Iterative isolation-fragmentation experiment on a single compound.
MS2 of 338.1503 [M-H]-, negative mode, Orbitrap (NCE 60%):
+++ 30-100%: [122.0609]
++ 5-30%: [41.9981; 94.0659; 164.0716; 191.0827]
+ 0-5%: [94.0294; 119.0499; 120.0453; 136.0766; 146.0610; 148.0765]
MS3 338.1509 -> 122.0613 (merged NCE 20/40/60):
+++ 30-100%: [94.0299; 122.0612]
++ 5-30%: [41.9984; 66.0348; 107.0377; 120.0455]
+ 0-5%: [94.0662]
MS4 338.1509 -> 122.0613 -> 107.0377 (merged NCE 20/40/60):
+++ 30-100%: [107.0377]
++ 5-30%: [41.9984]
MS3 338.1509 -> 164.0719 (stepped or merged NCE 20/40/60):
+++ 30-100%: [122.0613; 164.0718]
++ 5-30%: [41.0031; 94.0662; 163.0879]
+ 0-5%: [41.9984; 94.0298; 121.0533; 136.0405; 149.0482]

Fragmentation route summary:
C19H20N3O3- -(C12H12N2O2)-> C7H8NO- -(CH3)-> C6H5NO-
C19H20N3O3- -(C10H10N2O)-> C9H10NO2-
FORMULA	C19H21N3O3
NAME	4-(4-benzoylpiperazine-1-carbonyl)-6-ethyl-1,2-dihydropyridin-2-one
SMILES	CCc1cc(C(=O)N2CCN(C(=O)c3ccccc3)CC2)cc(=O)[nH]1
